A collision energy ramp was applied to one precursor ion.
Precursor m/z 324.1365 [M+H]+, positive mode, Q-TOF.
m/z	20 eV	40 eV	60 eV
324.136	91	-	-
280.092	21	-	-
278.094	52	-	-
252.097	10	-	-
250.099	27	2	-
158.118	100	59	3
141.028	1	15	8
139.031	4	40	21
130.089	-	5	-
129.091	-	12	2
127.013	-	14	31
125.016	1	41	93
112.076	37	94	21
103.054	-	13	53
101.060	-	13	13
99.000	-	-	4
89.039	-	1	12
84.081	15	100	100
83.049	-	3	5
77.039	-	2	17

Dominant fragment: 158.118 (C8H16NO2+) at low energy, 84.081 (C5H10N+) at high energy.
FRAGMENTS: 278.094 C15H17ClNO2+; 250.099 C14H17ClNO+; 158.118 C8H16NO2+; 139.031 C8H8Cl+; 129.091 C7H13O2+; 125.016 C7H6Cl+; 112.076 C6H10NO+; 103.054 C8H7+
FORMULA: C17H22ClNO3
SMILES: CCOC(=O)C1CCCN(C(=O)CCc2ccc(Cl)cc2)C1
NAME: ethyl 1-[3-(4-chlorophenyl)propanoyl]piperidine-3-carboxylate
